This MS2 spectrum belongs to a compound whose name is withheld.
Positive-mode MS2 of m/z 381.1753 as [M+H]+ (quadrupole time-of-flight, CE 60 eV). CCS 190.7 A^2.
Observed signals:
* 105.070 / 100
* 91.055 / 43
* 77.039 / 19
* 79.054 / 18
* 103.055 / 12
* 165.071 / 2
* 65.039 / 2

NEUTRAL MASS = 380.1671
PRECURSOR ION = C21H25N4OS+
FRAGMENTS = 105.070 C8H9+; 103.055 C8H7+; 91.055 C7H7+; 79.054 C6H7+; 77.039 C6H5+
DIAGNOSTIC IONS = 91.055 = benzyl/tropylium, 77.039 = phenyl
FORMULA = C21H24N4OS
GROUPS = thioether; benzene ring; morpholine
SMILES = Cc1cccc(CSc2nnc(N3CCOCC3)n2Cc2ccccc2)c1
